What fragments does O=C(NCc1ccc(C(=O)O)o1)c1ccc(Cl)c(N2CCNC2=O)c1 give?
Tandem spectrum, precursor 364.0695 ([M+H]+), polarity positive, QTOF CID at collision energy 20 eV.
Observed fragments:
MZ: 81.0339; 109.0290; 125.0237; 221.0112; 223.0271; 252.0540; 346.0592; 364.0701
RA: 4; 3; 51; 6; 83; 6; 100; 8
CCS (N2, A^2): 176.3
